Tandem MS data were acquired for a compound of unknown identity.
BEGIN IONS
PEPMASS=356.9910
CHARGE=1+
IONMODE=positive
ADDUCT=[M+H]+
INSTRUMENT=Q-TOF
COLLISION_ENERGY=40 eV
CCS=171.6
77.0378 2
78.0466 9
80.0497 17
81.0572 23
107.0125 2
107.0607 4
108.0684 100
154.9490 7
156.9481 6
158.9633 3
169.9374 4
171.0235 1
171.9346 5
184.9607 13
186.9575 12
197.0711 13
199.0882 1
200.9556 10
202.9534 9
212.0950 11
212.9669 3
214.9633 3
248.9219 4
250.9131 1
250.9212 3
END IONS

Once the [M+H]+ adduct is accounted for, M = 356.9910 - 1.0073 = 355.9837 Da.
Elemental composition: C13H13BrN2O3S, +2.0 ppm, RDBE 8.
MS2 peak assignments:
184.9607 C7H6BrO+, loss of C6H8N2O2S
154.9490 C6H4Br+, loss of C7H10N2O3S
108.0684 C6H8N2+, loss of C7H6BrO3S
80.0497 C5H6N+, loss of C8H8BrNO3S
78.0466 C6H6+, loss of C7H8BrN2O3S
Answer: C13H13BrN2O3S, COc1cc(S(=O)(=O)Nc2cccc(C)n2)ccc1Br
